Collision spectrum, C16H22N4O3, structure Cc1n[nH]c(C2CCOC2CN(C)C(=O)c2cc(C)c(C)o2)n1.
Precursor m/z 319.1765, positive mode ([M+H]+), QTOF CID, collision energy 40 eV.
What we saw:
(96.057, 2) C4H6N3+,(110.072, 2) C5H8N3+,(122.072, 7) C6H8N3+,(123.045, 100) C7H7O2+,(124.088, 10) C6H10N3+,(136.088, 29) C7H10N3+,(138.103, 9) C7H12N3+,(148.087, 5) C8H10N3+,(154.087, 2) C8H12NO2+,(164.083, 17) C8H10N3O+,(166.099, 34) C8H12N3O+
